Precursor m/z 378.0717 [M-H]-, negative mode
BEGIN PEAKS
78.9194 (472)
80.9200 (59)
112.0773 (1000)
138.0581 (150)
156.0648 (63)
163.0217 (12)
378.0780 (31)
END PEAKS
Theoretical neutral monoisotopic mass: 379.0783
What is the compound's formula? C18H22BrNO3
Which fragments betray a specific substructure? 78.9194 = bromide
Give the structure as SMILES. O=C(O)C1CCC(C(=O)NC2CCCCc3cc(Br)ccc32)C1
Instrument: Bruker timsTOF Pro 2
Which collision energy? 60 eV
Collision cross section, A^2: 186.1
